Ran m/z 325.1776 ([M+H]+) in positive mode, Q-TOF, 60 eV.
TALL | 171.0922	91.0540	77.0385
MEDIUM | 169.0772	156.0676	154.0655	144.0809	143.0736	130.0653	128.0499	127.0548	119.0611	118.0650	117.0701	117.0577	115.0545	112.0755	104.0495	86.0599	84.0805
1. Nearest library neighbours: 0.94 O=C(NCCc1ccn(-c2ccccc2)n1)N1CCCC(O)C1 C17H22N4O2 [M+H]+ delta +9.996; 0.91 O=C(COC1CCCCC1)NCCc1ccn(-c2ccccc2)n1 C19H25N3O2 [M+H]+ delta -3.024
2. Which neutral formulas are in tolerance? C17H20N6O (+1.4 ppm), C14H21FN6O2 (-2.1 ppm), C16H24F4O2 (-2.8 ppm), C15H25N4O2P (-3.7 ppm); 35 CHNOPSFCl formulas within 10 ppm
3. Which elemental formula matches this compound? C17H20N6O
4. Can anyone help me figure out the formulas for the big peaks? 171.0922 C11H11N2+, 169.0772 C11H9N2+, 156.0676 C10H8N2+, 154.0655 C11H8N+, 128.0499 C9H6N+, 86.0599 C4H8NO+, 77.0385 C6H5+
5. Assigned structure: N(CCc1ccn(-c2ccccc2)n1)C(=O)NCCn1ccnc1
